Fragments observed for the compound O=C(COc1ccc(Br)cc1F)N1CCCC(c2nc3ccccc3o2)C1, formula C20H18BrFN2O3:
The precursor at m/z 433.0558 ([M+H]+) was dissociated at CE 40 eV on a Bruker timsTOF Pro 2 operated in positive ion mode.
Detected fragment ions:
major (30-100%): 186.092 [C12H12NO+] 201.103 [C12H13N2O+]
moderate (5-30%): 146.061 172.076 [C11H10NO+] 185.084 [C12H11NO+] 243.113 [C14H15N2O2+]
minor (0-5%): 133.053 158.097 [C11H12N+] 159.068 [C10H9NO+] 160.076 [C10H10NO+] 170.060 [C11H8NO+] 171.068 [C11H9NO+] 174.092 [C11H12NO+] 184.077 200.071 [C12H10NO2+] 202.951 [C7H5BrFO+] 203.118 [C12H15N2O+] 215.119 255.977 [C10H8BrFNO+] 433.057 [C20H19BrFN2O3+]
